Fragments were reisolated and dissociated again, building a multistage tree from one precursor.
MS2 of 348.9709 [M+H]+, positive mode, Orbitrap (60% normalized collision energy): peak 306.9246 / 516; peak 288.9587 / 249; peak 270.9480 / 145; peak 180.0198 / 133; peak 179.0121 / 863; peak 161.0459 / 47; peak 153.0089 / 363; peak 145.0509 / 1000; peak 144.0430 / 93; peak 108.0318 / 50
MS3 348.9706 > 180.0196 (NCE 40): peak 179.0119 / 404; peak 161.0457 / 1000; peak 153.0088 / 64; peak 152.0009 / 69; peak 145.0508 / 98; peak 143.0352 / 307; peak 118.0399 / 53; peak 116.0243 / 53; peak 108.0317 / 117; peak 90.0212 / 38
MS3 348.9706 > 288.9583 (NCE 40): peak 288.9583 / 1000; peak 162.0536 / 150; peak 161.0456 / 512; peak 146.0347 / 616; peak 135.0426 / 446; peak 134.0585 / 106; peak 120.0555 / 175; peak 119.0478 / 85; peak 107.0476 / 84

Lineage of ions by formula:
C10H11ClIN4+ -(C3H6I)-> C7H5ClN4+
Q: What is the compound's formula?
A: C10H10ClIN4
Q: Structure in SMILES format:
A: CC(C)n1cc(-c2ccnc(Cl)n2)c(I)n1
